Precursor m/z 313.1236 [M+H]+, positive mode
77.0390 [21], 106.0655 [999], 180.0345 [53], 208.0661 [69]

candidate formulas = C15H16N6S (+1.9 ppm), C12H23ClFN2O2P (-2.1 ppm), C7H17F5N6S (+2.5 ppm), C22H16O2 (+4.1 ppm), C14H17F5O2 (+4.7 ppm); 49 CHNOPSFCl formulas within 10 ppm
formula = C15H16N6S
fragments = 208.0661 C8H10N5S+, 180.0345 C6H6N5S+, 106.0655 C7H8N+
rdbe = 11
smiles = CCn1c(SCCc2ccncc2)nnc1-c1cnccn1
instrument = Bruker timsTOF Pro 2
collision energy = 20/40/60 eV combined
ccs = 175.8
